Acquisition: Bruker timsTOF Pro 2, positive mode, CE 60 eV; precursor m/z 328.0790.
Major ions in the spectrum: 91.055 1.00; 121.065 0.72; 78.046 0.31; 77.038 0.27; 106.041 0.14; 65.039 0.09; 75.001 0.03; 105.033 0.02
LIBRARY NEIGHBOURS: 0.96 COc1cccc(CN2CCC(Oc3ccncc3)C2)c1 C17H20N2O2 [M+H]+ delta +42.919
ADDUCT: [M+H]+
CANDIDATE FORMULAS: C12H17Cl2F2N3O (+0.2 ppm), C13H17N3O3S2 (+1.8 ppm), C9H18Cl2F3N3O2 (-3.3 ppm), C12H20Cl2FN3S (-6.7 ppm); 72 CHNOPSFCl formulas within 10 ppm
FORMULA: C13H17N3O3S2
FRAGMENTS: 121.065 C8H9O+; 91.055 C7H7+; 78.046 C6H6+
DIAGNOSTIC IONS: 91.055 = benzyl/tropylium; 77.038 = phenyl
SMILES: CCCNc1nnc(S(=O)(=O)Cc2cccc(OC)c2)s1
